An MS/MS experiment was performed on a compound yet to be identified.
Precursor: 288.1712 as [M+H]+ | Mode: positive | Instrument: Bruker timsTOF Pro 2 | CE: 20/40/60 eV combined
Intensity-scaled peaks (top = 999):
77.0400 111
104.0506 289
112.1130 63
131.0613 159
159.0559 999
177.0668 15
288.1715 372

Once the [M+H]+ adduct is accounted for, M = 288.1712 - 1.0073 = 287.1639 Da.
Mass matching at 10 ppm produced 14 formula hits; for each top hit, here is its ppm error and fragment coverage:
C9H21N9S -0.5 ppm, 29%
C8H23ClFN7O +0.9 ppm, 68%
C16H21N3O2 +1.9 ppm, 100%
C9H18FN9O +7.3 ppm, 29%
Assigned: C16H21N3O2; ppm error +1.9; rings + double bonds 8.
Fragment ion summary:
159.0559 C9H7N2O+, loss of C7H15NO
131.0613 C8H7N2+, loss of C8H15NO2
112.1130 C7H14N+, loss of C9H8N2O2
104.0506 C7H6N+, loss of C9H16N2O2
77.0400 C6H5+, loss of C10H17N3O2; phenyl
Which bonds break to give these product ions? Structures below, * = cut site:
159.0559 *C(=O)c1cc(C)cc2c[nH]nc12
131.0613 *c1cc(C)cc2c[nH]nc12
112.1130 *CC1(C)CCCN(*)C1
Everything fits Cc1cc(C(=O)N2CCCC(C)(CO)C2)c2n[nH]cc2c1, a C16H21N3O2 molecule.
